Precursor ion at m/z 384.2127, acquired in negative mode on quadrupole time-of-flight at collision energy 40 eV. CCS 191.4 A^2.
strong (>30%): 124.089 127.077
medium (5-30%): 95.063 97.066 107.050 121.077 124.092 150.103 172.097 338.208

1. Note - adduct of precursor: [M+HCOO]-
2. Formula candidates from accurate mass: C11H30N7O3P (-0.8 ppm), C17H32ClF2NO (+1.3 ppm), C17H29N3O4 (-3.9 ppm); 23 CHNOPSFCl formulas within 10 ppm
3. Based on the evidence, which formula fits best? C17H29N3O4
4. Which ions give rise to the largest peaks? 150.103 C8H12N3-; 127.077 C7H11O2-; 124.089 C6H10N3-; 121.077 C7H9N2-; 97.066 C6H9O-
5. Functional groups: amide, alcohol, methoxy, pyrazole
6. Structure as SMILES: COCCn1nc(C)c(CNC(=O)C(C)(O)C2CCOCC2)c1C
